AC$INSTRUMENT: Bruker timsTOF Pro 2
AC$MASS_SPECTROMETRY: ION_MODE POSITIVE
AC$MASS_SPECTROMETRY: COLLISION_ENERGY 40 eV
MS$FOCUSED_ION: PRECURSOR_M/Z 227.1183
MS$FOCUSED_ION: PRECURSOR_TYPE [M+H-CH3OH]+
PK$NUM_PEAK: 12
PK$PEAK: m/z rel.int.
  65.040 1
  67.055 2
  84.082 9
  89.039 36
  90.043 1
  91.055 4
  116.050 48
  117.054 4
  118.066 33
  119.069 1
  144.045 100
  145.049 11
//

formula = C15H18N2O2
rdbe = 8
groups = amide; methoxy; benzene ring; indole
smiles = COC1CCCC1NC(=O)c1cc2ccccc2[nH]1
